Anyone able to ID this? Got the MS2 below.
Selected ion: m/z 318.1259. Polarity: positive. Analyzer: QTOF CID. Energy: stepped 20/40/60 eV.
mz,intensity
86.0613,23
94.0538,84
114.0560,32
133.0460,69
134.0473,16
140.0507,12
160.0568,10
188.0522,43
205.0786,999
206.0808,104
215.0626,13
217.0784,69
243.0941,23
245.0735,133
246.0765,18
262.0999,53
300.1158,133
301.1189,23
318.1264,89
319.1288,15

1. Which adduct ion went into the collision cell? [M+H]+
2. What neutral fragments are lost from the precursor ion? H2O (water) to 300.1158
3. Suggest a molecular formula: C16H16FN3O3
4. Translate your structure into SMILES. CCC(=O)NCC(=O)Nc1ccc(Oc2ccc(F)cc2)cn1
